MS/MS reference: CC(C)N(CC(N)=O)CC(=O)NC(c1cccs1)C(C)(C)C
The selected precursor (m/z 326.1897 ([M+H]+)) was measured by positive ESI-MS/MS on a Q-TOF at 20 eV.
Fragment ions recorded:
97.0114 = 2 <C5H5S+>
111.0265 = 2
129.1028 = 8 <C6H13N2O+>
153.0739 = 100 <C9H13S+>
155.0697 = 5 <C6H9N3O2+>
174.1248 = 2 <C7H16N3O2+>
281.1690 = 14 <C15H25N2OS+>
326.1902 = 12 <C16H28N3O2S+>
CCS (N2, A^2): 181.0
